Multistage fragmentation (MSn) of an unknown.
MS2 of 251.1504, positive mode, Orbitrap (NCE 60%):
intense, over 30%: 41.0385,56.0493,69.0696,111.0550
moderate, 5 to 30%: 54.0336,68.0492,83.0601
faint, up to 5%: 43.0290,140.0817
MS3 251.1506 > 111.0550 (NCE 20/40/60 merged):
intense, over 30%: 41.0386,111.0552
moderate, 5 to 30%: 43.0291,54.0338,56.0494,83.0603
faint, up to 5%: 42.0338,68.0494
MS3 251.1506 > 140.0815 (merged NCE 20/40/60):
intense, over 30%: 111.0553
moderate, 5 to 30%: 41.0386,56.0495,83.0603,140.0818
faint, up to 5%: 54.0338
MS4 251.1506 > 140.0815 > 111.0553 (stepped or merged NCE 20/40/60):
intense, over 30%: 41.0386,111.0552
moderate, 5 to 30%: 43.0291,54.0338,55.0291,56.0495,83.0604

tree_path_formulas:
C12H19N4O2+ -(C7H12N2O)-> C5H7N2O+
C12H19N4O2+ -(C6H9NO)-> C6H10N3O+ -(CH3N)-> C5H7N2O+
1. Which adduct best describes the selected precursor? [M+H]+
2. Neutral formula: C12H18N4O2
3. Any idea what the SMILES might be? O=C(NCc1nc(C2CC2)no1)NC1CCCC1
